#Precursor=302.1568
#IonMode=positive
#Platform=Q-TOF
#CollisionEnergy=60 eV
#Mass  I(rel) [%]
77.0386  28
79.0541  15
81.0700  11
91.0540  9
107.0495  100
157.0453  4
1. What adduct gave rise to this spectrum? [M+H]+
2. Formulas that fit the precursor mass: C15H21F2NO3 (+1.9 ppm), C10H25ClFN5S (-2.7 ppm), C21H19NO (+9.5 ppm); 23 CHNOPSFCl formulas within 10 ppm
3. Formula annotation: C15H21F2NO3
4. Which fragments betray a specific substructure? 107.0495 = hydroxybenzyl; 91.0540 = benzyl/tropylium; 77.0386 = phenyl
5. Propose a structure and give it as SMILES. C(O)CC1(NCc2ccc(OC(F)F)cc2)CCOCC1
